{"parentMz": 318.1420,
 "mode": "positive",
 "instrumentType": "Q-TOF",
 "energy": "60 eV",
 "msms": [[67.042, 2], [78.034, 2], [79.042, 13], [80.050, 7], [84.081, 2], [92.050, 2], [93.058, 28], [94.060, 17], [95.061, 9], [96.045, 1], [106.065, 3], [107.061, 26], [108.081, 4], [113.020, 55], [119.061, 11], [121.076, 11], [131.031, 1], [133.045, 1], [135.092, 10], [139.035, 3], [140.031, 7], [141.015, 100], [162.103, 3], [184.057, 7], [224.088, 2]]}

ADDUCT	[M+H]+
NEUTRAL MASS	317.1340
PRECURSOR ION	C17H18F2N3O+
FRAGMENTS	141.015 C7H3F2O+; 113.020 C6H3F2+; 107.061 C6H7N2+; 93.058 C6H7N+; 79.042 C5H5N+
FORMULA	C17H17F2N3O
RDBE	10
GROUPS	amide, benzene ring, pyridine, piperazine, aryl fluoride
SMILES	CC1CN(c2ccncc2)CCN1C(=O)c1ccc(F)c(F)c1
